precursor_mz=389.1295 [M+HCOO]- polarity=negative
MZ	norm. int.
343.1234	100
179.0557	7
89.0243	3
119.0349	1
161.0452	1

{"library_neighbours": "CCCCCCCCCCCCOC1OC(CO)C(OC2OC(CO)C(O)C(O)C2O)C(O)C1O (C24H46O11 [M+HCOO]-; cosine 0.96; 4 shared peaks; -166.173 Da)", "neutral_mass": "344.1319", "formula": "C12H24O11", "fragments": "343.1234 C12H23O11-; 179.0557 C6H11O6-", "class": "Lipids and lipid-like molecules > Fatty Acyls > Fatty acyl glycosides", "np_class": "Carbohydrates / Saccharides", "smiles": "OCC(O)C(O)C(OC1OC(CO)C(O)C(O)C1O)C(O)CO", "reported_from": "Helianthus annuus", "instrument": "Orbitrap ID-X", "collision_energy": "15% (normalized)"}
